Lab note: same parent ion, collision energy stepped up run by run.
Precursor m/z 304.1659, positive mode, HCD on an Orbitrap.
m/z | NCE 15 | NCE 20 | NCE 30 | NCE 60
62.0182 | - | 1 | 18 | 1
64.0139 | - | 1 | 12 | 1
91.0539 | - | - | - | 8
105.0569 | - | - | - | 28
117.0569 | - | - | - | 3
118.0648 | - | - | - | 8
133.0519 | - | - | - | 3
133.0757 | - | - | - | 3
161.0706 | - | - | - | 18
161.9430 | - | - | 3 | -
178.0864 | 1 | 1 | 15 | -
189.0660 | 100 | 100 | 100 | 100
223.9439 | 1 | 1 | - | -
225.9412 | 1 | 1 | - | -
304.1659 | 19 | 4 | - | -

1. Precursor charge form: [M+H]+
2. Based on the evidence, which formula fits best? C16H21N3O3
3. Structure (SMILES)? CC1CCOCCN1C(=O)c1ccc(N2CCNC2=O)cc1
